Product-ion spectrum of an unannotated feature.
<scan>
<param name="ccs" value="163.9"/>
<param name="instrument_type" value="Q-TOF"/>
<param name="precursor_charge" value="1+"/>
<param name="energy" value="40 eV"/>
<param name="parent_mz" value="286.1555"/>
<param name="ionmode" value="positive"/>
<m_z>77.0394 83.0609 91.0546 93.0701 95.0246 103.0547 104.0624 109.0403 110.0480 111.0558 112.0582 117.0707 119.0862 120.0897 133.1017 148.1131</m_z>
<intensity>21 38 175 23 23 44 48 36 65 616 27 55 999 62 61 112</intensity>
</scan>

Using [M+H]+, the arithmetic 286.1555 - 1.0073 gives 285.1482 Da for M.
Exam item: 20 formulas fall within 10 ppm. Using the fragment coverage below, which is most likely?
C16H19N3O2 +1.7 ppm, 99%
C13H20FN3O3 -2.3 ppm, 99%
C11H20ClN7 +4.7 ppm, 68%
C9H16FN9O +7.2 ppm, 96%
Parsimony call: C16H19N3O2 (+1.7 ppm, RDBE 9) beats C13H20FN3O3, which covers the fragments equally but needs more heteroatom kinds.
Candidate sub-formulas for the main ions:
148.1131 C10H14N+, loss of C6H6N2O2
119.0862 C9H11+, loss of C7H9N3O2
111.0558 C5H7N2O+, loss of C11H13NO
110.0480 C5H6N2O+, loss of C11H14NO
91.0546 C7H7+, loss of C9H13N3O2; benzyl/tropylium
Matched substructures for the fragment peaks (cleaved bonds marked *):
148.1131 *N(C)Cc1cc(C)ccc1C
119.0862 *Cc1cc(C)ccc1C
111.0558 *c1ccnc(OC)n1
110.0480 *c1ccnc(OC)n1
It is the C16H19N3O2 compound drawn as c1(CN(C)C(=O)c2ccnc(OC)n2)cc(C)ccc1C.
